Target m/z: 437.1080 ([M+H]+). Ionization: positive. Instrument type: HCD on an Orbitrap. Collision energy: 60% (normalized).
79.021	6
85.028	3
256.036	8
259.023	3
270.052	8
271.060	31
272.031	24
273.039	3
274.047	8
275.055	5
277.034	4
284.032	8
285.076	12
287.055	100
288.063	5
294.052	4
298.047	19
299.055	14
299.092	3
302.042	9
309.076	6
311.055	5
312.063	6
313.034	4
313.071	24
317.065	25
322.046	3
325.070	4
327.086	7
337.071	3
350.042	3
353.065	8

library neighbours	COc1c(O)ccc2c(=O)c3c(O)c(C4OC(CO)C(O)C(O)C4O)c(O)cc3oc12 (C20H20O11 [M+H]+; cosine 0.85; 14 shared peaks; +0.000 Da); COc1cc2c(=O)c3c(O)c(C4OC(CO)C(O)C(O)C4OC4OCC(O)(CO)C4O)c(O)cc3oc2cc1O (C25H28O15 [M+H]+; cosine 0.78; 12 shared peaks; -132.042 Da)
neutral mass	436.1006
formula	C20H20O11
fragments	317.065 C16H13O7+; 313.071 C17H13O6+; 299.055 C16H11O6+; 298.047 C16H10O6+; 287.055 C15H11O6+; 285.076 C16H13O5+; 272.031 C14H8O6+; 271.060 C15H11O5+
rdbe	11
groups	phenol, alcohol, methoxy, benzene ring
smiles	COc1cc2c(=O)c3c(O)c(C4OC(CO)C(O)C(O)C4O)c(O)cc3oc2cc1O
name	7-O-Methylmangiferin
